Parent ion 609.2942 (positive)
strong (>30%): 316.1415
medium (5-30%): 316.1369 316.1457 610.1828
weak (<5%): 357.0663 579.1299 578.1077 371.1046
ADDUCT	[2M+Na]+
FORMULA	C18H19N3O
FRAGMENTS	316.1415 C18H19N3NaO+
INSTRUMENT	Bruker timsTOF Pro 2
COLLISION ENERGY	20 eV
CCS	228.9
